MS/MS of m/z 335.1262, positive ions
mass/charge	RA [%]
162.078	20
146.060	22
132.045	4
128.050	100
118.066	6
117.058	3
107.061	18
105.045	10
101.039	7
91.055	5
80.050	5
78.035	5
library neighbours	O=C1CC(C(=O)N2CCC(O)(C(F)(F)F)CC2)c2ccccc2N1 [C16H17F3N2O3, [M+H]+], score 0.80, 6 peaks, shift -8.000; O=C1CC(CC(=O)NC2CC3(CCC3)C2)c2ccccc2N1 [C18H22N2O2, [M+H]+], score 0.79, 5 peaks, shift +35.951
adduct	[M+H]+
candidate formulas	C12H17F3N6S (+0.5 ppm), C17H14N6O2 (+3.3 ppm), C15H24FO3PS (+6.4 ppm), C11H25Cl2FN4S (+8.4 ppm), C22H14N4 (-8.7 ppm); 77 CHNOPSFCl formulas within 10 ppm
formula	C17H14N6O2
fragments	162.078 C7H8N5+, 146.060 C9H8NO+, 128.050 C9H6N+
groups	amide; lactam; benzene ring; pyridine
smiles	O=C1CC(C(=O)Nc2nnc(-c3ccccn3)[nH]2)c2ccccc2N1
instrument	Bruker timsTOF Pro 2
collision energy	60 eV
ccs	184.4
